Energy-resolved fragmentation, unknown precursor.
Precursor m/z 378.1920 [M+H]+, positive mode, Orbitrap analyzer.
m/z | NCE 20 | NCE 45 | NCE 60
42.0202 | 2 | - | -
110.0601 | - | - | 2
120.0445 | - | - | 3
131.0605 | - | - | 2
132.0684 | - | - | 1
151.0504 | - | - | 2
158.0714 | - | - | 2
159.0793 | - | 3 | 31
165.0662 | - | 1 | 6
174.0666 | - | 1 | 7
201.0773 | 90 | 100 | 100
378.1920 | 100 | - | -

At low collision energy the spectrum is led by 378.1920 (C21H24N5O2+); at high energy, 201.0773 (C10H9N4O+) takes over.
Top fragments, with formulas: 201.0773 C10H9N4O+. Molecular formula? C21H23N5O2. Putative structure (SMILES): CC1CN(C(=O)NCc2ccc(-n3ccnc3)nc2)CC(c2ccccc2)O1.
